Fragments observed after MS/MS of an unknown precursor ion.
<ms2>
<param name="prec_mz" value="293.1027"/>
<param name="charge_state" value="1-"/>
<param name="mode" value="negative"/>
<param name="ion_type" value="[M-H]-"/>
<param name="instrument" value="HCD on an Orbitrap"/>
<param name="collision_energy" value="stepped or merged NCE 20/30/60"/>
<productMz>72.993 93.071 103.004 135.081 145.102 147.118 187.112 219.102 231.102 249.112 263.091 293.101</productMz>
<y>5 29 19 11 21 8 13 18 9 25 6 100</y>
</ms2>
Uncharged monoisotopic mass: 294.1103
What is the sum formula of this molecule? C15H18O6
Rings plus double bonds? 7
Ontology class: Lipids and lipid-like molecules > Prenol lipids > Terpene lactones
Functional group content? carboxylic acid; lactone; alcohol
Proposed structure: CC1=CC23C(COC(=O)C2(O)CO)C(C(=O)O)=CC3C1C
What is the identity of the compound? Pentalenolactone O
